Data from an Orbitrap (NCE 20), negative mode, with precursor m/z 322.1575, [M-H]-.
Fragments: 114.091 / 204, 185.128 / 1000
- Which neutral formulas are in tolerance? C16H22FN3O3 (+0.8 ppm), C13H23F2N3O4 (-2.7 ppm), C10H23FN7O2P (+4.0 ppm); 15 CHNOPSFCl formulas within 5 ppm
- Provide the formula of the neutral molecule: C16H22FN3O3
- Moieties: urea, carbamate, benzene ring, aryl fluoride
- Compound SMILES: CCNC(=O)NC1CCCC(OC(=O)Nc2ccc(F)cc2)C1
